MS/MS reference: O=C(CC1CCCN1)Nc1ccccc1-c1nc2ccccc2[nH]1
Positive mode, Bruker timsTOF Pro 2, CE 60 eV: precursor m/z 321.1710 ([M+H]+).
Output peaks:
strong (>30%): 210.103 [C13H12N3+]
medium (5-30%): 70.066 [C4H8N+] 92.050 [C6H6N+] 183.092 [C12H11N2+] 193.076 [C13H9N2+] 194.083 [C13H10N2+]
weak (<5%): 65.039 [C5H5+] 119.060 [C7H7N2+] 169.076 [C11H9N2+] 192.069 [C13H8N2+] 209.095 234.104 [C15H12N3+]
